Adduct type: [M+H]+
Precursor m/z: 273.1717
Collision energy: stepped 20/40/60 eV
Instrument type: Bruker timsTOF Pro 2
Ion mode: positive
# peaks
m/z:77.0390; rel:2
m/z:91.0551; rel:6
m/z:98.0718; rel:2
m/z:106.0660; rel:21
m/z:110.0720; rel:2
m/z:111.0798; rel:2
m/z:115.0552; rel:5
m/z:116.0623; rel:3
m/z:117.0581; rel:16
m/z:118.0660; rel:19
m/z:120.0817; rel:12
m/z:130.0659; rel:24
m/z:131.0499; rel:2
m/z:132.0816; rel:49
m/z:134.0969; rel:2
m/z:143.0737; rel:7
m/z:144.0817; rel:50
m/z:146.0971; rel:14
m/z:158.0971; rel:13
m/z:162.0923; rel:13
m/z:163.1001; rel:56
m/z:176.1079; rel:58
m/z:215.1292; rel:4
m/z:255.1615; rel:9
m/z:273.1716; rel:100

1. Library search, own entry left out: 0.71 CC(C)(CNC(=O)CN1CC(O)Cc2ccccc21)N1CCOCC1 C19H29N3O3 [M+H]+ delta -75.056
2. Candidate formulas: C7H22ClFN8 (+1.6 ppm), C15H20N4O (+2.6 ppm), C13H25N2O2P (-3.5 ppm), C14H25ClN2O (-4.1 ppm), C8H17FN10 (+8.3 ppm); 11 CHNOPSFCl formulas within 10 ppm
3. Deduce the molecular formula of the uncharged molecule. C15H20N4O
4. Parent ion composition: C15H21N4O+
5. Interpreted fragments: 176.1079 C11H14NO+, 163.1001 C8H11N4+, 144.0817 C10H10N+, 132.0816 C9H10N+, 130.0659 C9H8N+, 118.0660 C8H8N+, 117.0581 C8H7N+, 106.0660 C7H8N+
6. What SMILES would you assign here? CCc1nc(CN2CC(CO)Cc3ccccc32)n[nH]1
